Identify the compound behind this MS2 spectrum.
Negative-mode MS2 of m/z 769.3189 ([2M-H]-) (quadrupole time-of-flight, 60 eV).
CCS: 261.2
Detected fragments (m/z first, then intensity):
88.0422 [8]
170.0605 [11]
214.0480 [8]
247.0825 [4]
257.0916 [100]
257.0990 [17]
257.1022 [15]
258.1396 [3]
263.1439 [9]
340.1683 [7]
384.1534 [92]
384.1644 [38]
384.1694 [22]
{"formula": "C20H23N3O5", "smiles": "N1(C(=O)c2ccc(Oc3cccnc3)cc2)CCOC(CN(C)CC(=O)O)C1"}
